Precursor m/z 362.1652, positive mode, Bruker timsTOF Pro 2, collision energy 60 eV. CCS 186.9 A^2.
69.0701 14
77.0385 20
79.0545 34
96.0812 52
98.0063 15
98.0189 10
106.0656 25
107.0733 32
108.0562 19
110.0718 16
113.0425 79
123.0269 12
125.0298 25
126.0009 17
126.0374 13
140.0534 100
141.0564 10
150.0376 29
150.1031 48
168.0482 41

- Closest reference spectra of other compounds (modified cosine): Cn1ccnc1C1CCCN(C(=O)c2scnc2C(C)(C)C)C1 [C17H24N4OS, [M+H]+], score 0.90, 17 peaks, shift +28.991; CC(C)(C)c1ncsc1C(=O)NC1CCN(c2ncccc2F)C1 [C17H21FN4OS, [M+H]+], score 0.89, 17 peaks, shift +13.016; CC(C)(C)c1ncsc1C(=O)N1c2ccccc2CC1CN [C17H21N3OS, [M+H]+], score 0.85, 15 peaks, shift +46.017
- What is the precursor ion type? [M+H]+
- Neutral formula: C17H23N5O2S
- What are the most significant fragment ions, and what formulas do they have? 168.0482 C8H10NOS+; 150.1031 C8H12N3+; 140.0534 C7H10NS+
- Does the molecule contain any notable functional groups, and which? amide, lactam, pyrazole, thiazole
- Connectivity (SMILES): Cn1ccc(N2CCCC(NC(=O)c3scnc3C(C)(C)C)C2=O)n1
